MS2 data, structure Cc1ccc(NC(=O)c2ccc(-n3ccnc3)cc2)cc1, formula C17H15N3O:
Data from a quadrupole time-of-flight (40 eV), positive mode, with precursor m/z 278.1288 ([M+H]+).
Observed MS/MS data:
strong (>30%): 144.0686 [C9H8N2+] 278.1293 [C17H16N3O+]
medium (5-30%): 91.0543 [C7H7+] 106.0657 [C7H8N+] 116.0499 [C8H6N+] 117.0574 [C8H7N+] 118.0655 [C8H8N+] 143.0606 [C9H7N2+] 171.0555 [C10H7N2O+]
weak (<5%): 107.0731 [C7H9N+]
CCS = 178.5
